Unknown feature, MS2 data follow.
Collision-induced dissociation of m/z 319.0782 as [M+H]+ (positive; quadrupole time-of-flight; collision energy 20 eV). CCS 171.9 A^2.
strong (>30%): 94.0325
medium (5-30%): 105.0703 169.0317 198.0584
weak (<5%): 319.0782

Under [M+H]+, neutral M equals 319.0782 - 1.0073 = 318.0709 Da.
Formula: C12H18N2O4S2, +0.4 ppm, RDBE 5 (one of 81 candidates at 10 ppm).
Fragment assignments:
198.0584 C9H12NO2S+, loss of C3H7NO2S
169.0317 C8H9O2S+, loss of C4H10N2O2S
105.0703 C8H9+, loss of C4H10N2O4S2
94.0325 C2H8NOS+, loss of C10H11NO3S
The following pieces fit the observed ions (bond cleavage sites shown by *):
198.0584 *CNS(=O)(=O)c1ccccc1CC
169.0317 *S(=O)(=O)c1ccccc1CC
105.0703 *c1ccccc1CC
94.0325 *N=S(C)(C)=O
The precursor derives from N-[dimethyl(oxo)-lambda6-sulfanylidene]-2-(2-ethylbenzenesulfonamido)acetamide (C12H18N2O4S2), SMILES CCc1ccccc1S(=O)(=O)NCC(=O)N=S(C)(C)=O.
